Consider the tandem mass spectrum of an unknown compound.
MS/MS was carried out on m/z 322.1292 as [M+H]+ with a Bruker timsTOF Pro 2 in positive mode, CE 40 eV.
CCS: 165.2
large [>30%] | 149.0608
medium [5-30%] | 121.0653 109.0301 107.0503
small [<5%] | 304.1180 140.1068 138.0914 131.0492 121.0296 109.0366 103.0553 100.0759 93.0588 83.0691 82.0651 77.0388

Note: [M+H]+ assumed; M = 322.1292 - 1.0073 = 321.1219 Da.
44 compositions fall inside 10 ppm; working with C16H19NO6 (+2.1 ppm; RDBE 8).
Fragment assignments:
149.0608 C9H9O2+, loss of C7H11NO4
121.0653 C8H9O+, loss of C8H11NO5
121.0296 C7H5O2+, loss of C9H15NO4
109.0301 C6H5O2+, loss of C10H15NO4
107.0503 C7H7O+, loss of C9H13NO5
100.0759 C5H10NO+, loss of C11H10O5
82.0651 C5H8N+, loss of C11H12O6
Product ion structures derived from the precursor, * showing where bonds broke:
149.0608 *C1Oc2ccccc2OC1C
121.0653 *c1ccccc1OC(*)C
109.0301 *Oc1ccccc1O*
100.0759 *NC1(*)CCOCC1
Pretty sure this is 4-(3-methyl-2,3-dihydro-1,4-benzodioxine-2-amido)oxane-4-carboxylic acid, C16H19NO6, SMILES CC1Oc2ccccc2OC1C(=O)NC1(C(=O)O)CCOCC1.
Stereochemistry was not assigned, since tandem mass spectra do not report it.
